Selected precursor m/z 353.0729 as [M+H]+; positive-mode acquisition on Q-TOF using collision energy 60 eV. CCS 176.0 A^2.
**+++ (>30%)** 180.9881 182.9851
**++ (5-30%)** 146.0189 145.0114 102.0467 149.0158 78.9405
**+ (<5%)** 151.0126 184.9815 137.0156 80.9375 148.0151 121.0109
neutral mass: 352.0648
precursor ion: C16H18ClN2O3S+
fragments: 180.9881 C9H6ClS+; 146.0189 C9H6S+; 145.0114 C9H5S+
formula: C16H17ClN2O3S
rdbe: 9
groups: ester; lactam; methoxy; tertiary amine; benzene ring; piperazine; thiophene
smiles: COC(=O)CC1C(=O)NCCN1Cc1sc2ccccc2c1Cl
